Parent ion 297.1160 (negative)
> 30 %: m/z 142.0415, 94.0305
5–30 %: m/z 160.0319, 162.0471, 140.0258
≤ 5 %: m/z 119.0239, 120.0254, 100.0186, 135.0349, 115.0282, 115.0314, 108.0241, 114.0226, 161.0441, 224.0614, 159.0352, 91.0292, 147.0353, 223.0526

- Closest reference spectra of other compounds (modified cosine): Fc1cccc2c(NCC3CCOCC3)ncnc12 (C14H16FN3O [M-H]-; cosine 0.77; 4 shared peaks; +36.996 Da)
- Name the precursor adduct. [M-H]-
- Possible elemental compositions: C8H17ClF2N8 (0.0 ppm), C10H23ClN4O2S (+0.8 ppm), C16H15FN4O (+1.0 ppm), C11H21F2N2O3P (-8.4 ppm); 31 CHNOPSFCl formulas within 10 ppm
- Formula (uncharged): C16H15FN4O
- Peak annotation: 162.0471 C8H5FN3-; 142.0415 C8H4N3-; 140.0258 C8H2N3-; 119.0239 C6H3N2O-; 115.0282 C7H3N2-; 100.0186 C7H2N-; 94.0305 C5H4NO-
- Enter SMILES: CCOc1ncccc1CNc1ncnc2c(F)cccc12
- Which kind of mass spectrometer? Bruker timsTOF Pro 2
- CE: 60 eV
- Collision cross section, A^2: 173.4
